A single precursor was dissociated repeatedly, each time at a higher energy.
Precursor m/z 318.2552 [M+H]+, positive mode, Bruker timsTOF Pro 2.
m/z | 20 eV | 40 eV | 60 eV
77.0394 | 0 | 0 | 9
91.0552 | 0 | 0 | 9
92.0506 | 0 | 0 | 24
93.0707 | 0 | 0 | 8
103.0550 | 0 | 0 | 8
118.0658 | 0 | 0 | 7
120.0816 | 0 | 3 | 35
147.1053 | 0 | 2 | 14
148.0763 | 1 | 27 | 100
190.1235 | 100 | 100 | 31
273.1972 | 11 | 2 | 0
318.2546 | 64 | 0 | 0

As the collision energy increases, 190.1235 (C12H16NO+) gives way to 148.0763 (C9H10NO+) as the dominant ion.
Formula	C19H31N3O
Smiles	CCN(c1ccc(C(=O)NC2(CN(C)C)CCC2)cc1)C(C)C
Name	N-{1-[(dimethylamino)methyl]cyclobutyl}-4-[ethyl(propan-2-yl)amino]benzamide
